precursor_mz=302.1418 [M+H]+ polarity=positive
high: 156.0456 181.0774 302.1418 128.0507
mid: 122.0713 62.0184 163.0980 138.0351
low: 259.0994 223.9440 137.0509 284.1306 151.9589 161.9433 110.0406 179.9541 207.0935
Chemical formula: C15H16FN5O
Which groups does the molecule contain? amide, pyridine, piperazine, pyrimidine, aryl fluoride
Canonical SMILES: c1ccnc(N2CCN(C(=O)c3ncc(F)cc3C)CC2)n1
Instrument: Orbitrap ID-X
Which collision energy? NCE 30
